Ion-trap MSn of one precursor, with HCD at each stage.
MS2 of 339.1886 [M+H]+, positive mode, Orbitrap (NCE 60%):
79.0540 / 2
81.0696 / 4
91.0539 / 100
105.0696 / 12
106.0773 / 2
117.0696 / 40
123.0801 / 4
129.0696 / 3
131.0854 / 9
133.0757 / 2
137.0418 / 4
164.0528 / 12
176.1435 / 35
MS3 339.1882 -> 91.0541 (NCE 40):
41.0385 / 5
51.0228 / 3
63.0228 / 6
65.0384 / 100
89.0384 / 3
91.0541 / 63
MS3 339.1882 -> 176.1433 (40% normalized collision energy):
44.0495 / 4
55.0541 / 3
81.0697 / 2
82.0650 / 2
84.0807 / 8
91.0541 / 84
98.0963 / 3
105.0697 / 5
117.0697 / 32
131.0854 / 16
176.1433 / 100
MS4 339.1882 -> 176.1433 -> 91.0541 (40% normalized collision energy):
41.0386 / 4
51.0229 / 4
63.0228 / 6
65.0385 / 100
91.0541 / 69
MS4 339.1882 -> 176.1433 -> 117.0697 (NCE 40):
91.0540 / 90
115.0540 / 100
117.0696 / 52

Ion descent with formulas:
C21H27N2S+ -(C14H20N2S)-> C7H7+
C21H27N2S+ -(C9H9NS)-> C12H18N+ -(C5H11N)-> C7H7+
C21H27N2S+ -(C9H9NS)-> C12H18N+ -(C3H9N)-> C9H9+
Formula	C21H26N2S
Smiles	C1CN(C(=S)Nc2cc(C)cc(C)c2)CCC1Cc1ccccc1
